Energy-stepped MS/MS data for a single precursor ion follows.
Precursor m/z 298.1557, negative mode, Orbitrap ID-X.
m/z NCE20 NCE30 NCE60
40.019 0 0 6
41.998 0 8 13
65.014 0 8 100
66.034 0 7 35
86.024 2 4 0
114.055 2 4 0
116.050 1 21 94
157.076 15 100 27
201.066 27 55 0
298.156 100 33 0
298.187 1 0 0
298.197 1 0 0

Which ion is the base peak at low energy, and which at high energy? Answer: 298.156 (C17H20N3O2-) and 65.014 (C3HN2-), respectively.
How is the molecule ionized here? [M-H]-. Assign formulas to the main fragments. 157.076 C10H9N2-, 66.034 C4H4N-, 65.014 C3HN2-, 41.998 CNO-. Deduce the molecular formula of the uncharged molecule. C17H21N3O2. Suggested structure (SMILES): CCC1CN(C(=O)c2cc(Cc3ccccc3)[nH]n2)CCO1.
